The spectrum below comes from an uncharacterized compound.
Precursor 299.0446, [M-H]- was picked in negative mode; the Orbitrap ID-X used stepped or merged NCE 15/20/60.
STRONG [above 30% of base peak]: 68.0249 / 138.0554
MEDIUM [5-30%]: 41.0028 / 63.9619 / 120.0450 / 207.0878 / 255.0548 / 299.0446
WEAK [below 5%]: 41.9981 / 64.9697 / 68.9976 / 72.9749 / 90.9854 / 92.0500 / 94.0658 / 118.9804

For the [M-H]- case the neutral comes to 299.0446 + 1.0073 = 300.0519 Da.
My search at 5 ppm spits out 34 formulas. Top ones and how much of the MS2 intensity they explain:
C12H9N6O2P -1.9 ppm, 86%
C8H14F2N4O2S2 -2.5 ppm, 92%
C10H12N4O5S -3.2 ppm, 100%
C10H9FN4O6 +4.2 ppm, 78%
C8H11F3N4O3S +4.9 ppm, 85%
A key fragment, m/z 207.0878, matches C9H11N4O2- derived from C10H12N4O5S and has no counterpart in C8H14F2N4O2S2.
The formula C10H12N4O5S best accounts for the observed fragments, at -3.2 ppm and RDBE 7.
So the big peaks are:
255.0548 C9H11N4O3S-, loss of carbon dioxide (CO2)
207.0878 C9H11N4O2-, loss of CO3S
138.0554 C7H8NO2-, loss of C3H3N3O3S
120.0450 C7H6NO-, loss of C3H5N3O4S
90.9854 C2H3O2S-, loss of C8H8N4O3
68.9976 C3HO2-, loss of C7H10N4O3S
68.0249 C2H2N3-, loss of C8H9NO5S
63.9619 O2S-, loss of C10H11N4O3
41.0028 C2HO-, loss of C8H10N4O4S
Cleaved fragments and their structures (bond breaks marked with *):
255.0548 *C1N2C(=O)CC2S(=O)(=O)C1(C)Cn1ccnn1
68.0249 *n1ccnn1
Structure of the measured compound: Tazobactam, C10H12N4O5S, CC1(Cn2ccnn2)C(C(=O)O)N2C(=O)CC2S1(=O)=O.
Compound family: Amino acids, peptides, and analogues
